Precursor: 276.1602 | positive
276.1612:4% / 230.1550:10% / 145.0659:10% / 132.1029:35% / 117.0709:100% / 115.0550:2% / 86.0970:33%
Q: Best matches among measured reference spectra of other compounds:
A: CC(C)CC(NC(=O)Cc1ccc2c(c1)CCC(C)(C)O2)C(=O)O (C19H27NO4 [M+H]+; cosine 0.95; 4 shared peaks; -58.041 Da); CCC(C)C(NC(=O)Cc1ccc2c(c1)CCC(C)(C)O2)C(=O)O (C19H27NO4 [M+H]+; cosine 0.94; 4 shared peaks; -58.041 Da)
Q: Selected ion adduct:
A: [M+H]+
Q: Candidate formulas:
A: C13H22FNO4 (-1.3 ppm), C16H21NO3 (+2.8 ppm), C14H23F2NS (+3.6 ppm), C13H25NO3S (-9.4 ppm); 10 CHNOPSFCl formulas within 10 ppm
Q: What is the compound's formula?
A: C16H21NO3
Q: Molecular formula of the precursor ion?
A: C16H22NO3+
Q: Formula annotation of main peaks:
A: 230.1550 C15H20NO+, 145.0659 C10H9O+, 132.1029 C6H14NO2+, 117.0709 C9H9+, 86.0970 C5H12N+
Q: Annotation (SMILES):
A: CC(C)CC(NC(=O)C1Cc2ccccc2C1)C(=O)O
Q: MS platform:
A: Bruker timsTOF Pro 2
Q: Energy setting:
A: 20 eV
Q: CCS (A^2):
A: 164.4
